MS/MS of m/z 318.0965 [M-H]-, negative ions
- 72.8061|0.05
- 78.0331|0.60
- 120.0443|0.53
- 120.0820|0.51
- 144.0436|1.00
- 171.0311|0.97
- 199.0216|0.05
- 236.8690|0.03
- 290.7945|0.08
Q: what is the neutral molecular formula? C14H16F3NO4
Which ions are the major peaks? 144.0436 C9H6NO-, 120.0443 C7H6NO-, 78.0331 C5H4N-
Contained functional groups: carboxylic acid; amide; pyrrolidine; furan; trifluoromethyl
Suggested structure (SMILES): CC(C)c1ccoc1C(=O)N1CCC(C(=O)O)(C(F)(F)F)C1
Instrument: Bruker timsTOF Pro 2
Which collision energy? 40 eV
Collision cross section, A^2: 271.2
